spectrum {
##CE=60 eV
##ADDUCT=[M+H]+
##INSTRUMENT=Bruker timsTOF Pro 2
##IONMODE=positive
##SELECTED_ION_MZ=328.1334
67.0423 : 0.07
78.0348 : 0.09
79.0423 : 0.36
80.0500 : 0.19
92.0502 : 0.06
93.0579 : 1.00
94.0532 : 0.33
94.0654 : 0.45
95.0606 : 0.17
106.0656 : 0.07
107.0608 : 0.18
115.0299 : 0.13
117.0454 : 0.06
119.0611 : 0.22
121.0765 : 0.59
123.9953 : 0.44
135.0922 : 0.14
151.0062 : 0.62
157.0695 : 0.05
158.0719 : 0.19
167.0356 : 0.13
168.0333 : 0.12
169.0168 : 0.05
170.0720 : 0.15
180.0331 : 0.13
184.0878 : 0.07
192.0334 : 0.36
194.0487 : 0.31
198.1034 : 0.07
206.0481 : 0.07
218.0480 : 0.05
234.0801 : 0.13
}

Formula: C17H18ClN5
Groups: nitrile; pyridine; piperazine; aryl chloride
Smiles: Cc1nc(N2CCN(c3ccncc3)C(C)C2)c(Cl)cc1C#N
